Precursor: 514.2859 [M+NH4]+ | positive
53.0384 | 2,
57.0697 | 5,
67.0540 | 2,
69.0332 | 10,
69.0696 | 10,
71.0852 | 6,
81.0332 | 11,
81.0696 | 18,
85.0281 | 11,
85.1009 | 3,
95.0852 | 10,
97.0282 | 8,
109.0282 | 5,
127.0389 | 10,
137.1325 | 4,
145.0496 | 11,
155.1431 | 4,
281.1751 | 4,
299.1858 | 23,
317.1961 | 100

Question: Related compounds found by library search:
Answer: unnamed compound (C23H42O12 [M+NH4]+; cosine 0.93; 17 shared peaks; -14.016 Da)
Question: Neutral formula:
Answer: C22H40O12
Question: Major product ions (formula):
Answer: 317.1961 C16H29O6+; 299.1858 C16H27O5+; 145.0496 C6H9O4+; 127.0389 C6H7O3+; 95.0852 C7H11+; 85.0281 C4H5O2+; 81.0696 C6H9+; 81.0332 C5H5O+
Question: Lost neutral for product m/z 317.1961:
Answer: C6H15NO6
Question: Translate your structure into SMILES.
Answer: O1C(COC(=O)CCCCCCC(C)C)C(O)C(O)C(O)C1OC1OC(CO)C(O)C(O)C1O
Question: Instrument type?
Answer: Orbitrap ID-X
Question: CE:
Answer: merged NCE 15/20/60
